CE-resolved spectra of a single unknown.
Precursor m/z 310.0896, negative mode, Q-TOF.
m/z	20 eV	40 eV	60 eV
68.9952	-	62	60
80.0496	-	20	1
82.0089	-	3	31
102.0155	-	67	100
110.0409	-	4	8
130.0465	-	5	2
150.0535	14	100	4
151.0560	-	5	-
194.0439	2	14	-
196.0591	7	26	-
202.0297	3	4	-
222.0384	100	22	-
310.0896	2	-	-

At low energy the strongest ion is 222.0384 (C8H7F3NO3-), but at high energy 102.0155 (C4H2F2N-) outgrows it.
Ion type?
[M-H]-
Q: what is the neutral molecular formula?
C12H16F3NO5
Structural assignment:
O=C(O)C1CC(C(F)(F)F)CCN1C(=O)OC1CCOC1
